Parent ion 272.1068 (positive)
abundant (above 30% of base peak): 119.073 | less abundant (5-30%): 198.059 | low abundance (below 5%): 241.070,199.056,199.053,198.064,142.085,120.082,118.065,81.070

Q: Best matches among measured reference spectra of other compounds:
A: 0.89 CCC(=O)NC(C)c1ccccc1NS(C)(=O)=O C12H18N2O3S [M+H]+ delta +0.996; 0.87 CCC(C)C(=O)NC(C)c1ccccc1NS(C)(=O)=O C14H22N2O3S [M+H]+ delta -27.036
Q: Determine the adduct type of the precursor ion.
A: [M+H]+
Q: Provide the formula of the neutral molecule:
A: C11H17N3O3S
Q: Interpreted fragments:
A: 198.059 C9H12NO2S+; 120.082 C8H10N+; 119.073 C8H9N+; 118.065 C8H8N+
Q: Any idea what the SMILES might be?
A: CNC(=O)NC(C)c1ccccc1NS(C)(=O)=O
Q: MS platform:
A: Bruker timsTOF Pro 2
Q: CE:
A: 20 eV
Q: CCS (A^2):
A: 158.0
